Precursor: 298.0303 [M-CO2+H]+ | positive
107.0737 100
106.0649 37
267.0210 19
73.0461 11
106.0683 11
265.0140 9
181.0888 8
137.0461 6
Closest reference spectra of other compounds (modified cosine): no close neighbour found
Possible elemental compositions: C14H12ClNO5S (+1.1 ppm), C14H8N5O2PS (-2.3 ppm), C10H3ClF3N9 (-6.9 ppm), C7H12ClF3N3O5P (-7.8 ppm), C18H12ClNS2 (+8.5 ppm); 108 CHNOPSFCl formulas within 10 ppm
Write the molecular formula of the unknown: C14H12ClNO5S
What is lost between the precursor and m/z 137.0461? C6H6ClOS
Translate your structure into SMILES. Cc1cc(NS(=O)(=O)c2cccc(Cl)c2O)ccc1C(=O)O
Which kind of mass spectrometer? Bruker timsTOF Pro 2
CE: 40 eV
Collision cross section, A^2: 157.6
